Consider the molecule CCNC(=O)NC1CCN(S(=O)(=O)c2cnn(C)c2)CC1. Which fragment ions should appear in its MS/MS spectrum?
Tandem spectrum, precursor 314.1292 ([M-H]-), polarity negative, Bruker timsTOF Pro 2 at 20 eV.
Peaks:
**dominant (> 30 %)** 243.0922 [C9H15N4O2S-]
**intermediate (5–30 %)** 212.0464 269.0722 [C10H13N4O3S-] 314.1318 [C12H20N5O3S-]
